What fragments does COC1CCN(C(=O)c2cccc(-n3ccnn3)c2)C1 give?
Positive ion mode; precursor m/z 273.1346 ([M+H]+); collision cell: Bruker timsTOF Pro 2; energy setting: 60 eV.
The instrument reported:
**+++ [> 30 %]** 75.024 [C6H3+], 89.039 [C7H5+], 116.050 [C8H6N+]
**++ [5–30 %]** 74.016 [C6H2+], 76.031 [C6H4+]
**+ [≤ 5 %]** 104.026
